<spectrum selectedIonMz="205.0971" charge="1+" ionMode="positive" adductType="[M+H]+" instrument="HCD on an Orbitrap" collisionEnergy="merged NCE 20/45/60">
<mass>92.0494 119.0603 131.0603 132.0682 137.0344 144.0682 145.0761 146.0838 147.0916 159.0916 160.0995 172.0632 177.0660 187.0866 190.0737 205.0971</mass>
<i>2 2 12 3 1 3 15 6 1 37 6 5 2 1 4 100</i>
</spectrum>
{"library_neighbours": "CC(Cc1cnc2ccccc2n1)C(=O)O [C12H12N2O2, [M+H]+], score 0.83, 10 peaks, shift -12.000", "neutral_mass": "204.0899", "formula": "C11H12N2O2", "fragments": "190.0737 C10H10N2O2+; 172.0632 C10H8N2O+; 160.0995 C10H12N2+; 159.0916 C10H11N2+; 146.0838 C9H10N2+; 145.0761 C9H9N2+; 144.0682 C9H8N2+; 131.0603 C8H7N2+", "neutral_losses": "CH3 (a methyl radical) to 190.0737; CH2O2 (formic acid (or H2O + CO)) to 159.0916; C2H4O2 (acetic acid) to 145.0761", "smiles": "n1(CC(=O)O)c(CC)nc2ccccc21"}
